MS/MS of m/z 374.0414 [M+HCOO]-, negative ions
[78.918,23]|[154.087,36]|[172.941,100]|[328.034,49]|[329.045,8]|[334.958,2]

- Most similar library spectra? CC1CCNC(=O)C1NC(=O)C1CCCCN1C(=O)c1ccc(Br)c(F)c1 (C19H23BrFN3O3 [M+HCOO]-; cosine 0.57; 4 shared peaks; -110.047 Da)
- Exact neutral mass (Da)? 329.0427
- Formula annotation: C14H17BrFNO2
- What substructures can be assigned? amide, alcohol, benzene ring, aryl fluoride, aryl bromide
- Proposed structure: CC1(O)CCC(NC(=O)c2ccc(Br)c(F)c2)CC1
- Instrument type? Bruker timsTOF Pro 2
- Which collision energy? 40 eV
- CCS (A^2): 176.5
